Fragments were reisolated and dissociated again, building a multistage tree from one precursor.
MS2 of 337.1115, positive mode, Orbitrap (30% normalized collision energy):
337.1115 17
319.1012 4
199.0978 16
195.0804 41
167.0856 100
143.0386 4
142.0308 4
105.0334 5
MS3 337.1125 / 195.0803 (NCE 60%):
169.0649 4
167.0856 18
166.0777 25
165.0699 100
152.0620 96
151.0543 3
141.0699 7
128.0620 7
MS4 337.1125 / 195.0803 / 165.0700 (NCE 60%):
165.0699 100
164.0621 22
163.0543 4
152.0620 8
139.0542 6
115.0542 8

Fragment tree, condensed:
C18H17N4OS+, minus C4H6N4S gives C14H11O+, minus CH2O gives C13H9+
In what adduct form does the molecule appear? [M+H]+
What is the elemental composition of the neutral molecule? C18H16N4OS
Structure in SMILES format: Nc1cc(N)nc(SC(C(=O)c2ccccc2)c2ccccc2)n1
